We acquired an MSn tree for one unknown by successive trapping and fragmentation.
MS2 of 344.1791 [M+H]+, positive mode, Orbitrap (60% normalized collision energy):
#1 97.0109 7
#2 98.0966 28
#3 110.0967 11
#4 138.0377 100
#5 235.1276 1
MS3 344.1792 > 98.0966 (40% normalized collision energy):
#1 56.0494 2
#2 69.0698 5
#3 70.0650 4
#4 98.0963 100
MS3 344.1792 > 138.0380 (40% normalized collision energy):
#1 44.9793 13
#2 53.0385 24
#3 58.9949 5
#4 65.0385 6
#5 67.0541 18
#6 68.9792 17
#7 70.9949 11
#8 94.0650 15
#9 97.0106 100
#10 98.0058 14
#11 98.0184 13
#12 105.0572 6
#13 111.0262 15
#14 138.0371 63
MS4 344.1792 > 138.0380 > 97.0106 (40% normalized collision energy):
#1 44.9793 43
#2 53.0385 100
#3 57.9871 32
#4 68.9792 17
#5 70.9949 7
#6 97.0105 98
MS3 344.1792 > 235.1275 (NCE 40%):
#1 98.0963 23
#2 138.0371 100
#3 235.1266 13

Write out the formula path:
C19H26N3OS+ -(C13H14N2OS)-> C6H12N+
C19H26N3OS+ -(C12H18N2O)-> C7H8NS+ -(C2H3N)-> C5H5S+
C19H26N3OS+ -(C6H7NO)-> C13H19N2S+
{"formula": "C19H25N3OS", "name": "2-{[1-({4H,5H,6H-cyclopenta[d][1,3]thiazol-2-yl}methyl)piperidin-4-yl]methoxy}-3-methylpyridine", "smiles": "Cc1cccnc1OCC1CCN(Cc2nc3c(s2)CCC3)CC1"}
